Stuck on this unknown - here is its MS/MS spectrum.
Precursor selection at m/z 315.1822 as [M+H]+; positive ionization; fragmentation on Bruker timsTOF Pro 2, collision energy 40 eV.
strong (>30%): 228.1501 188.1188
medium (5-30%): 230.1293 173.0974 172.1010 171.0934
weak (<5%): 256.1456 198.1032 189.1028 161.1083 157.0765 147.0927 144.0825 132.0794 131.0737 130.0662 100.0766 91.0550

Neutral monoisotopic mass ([M+H]+): 315.1822 - 1.0073 = 314.1749 Da
Formula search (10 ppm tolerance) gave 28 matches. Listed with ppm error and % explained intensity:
C8H24FN8O2P +1.7 ppm, 92%
C17H22N4O2 +2.1 ppm, 98%
C10H19FN10O +7.0 ppm, 97%
Candidate C17H22N4O2 preferred (+2.1 ppm, RDBE 9); candidates such as C10H19FN10O achieve the same coverage only with more heteroatom kinds.
Fragment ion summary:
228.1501 C14H18N3+, loss of C3H5NO2
188.1188 C11H14N3+, loss of C6H9NO2
172.1010 C11H12N2+, loss of C6H11N2O2
171.0934 C11H11N2+, loss of C6H12N2O2
ID: CC(=O)NC(C)(C)C(=O)Nc1cc(-c2ccccc2C)nn1C  FORMULA: C17H22N4O2
